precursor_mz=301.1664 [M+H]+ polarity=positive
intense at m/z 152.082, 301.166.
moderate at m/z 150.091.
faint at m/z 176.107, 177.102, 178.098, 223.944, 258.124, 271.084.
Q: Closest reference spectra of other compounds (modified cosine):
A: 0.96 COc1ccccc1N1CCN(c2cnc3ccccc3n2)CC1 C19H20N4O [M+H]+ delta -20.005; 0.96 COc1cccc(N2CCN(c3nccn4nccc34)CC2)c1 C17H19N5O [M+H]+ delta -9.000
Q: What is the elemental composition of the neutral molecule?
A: C16H20N4O2
Q: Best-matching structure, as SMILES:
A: COc1ccccc1N1CCN(c2nccn(C)c2=O)CC1
Q: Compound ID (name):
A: 3-[4-(2-methoxyphenyl)piperazin-1-yl]-1-methyl-1,2-dihydropyrazin-2-one
Q: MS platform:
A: Orbitrap ID-X
Q: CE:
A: NCE 20%
